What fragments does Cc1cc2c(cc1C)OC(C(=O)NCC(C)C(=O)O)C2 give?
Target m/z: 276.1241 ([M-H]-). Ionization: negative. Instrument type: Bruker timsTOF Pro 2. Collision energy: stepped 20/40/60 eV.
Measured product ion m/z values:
strong (>30%): 147.081 [C10H11O-] 190.087 [C11H12NO2-] 276.124 [C15H18NO4-]
medium (5-30%): 172.077 [C11H10NO-]
weak (<5%): 145.067 [C10H9O-]
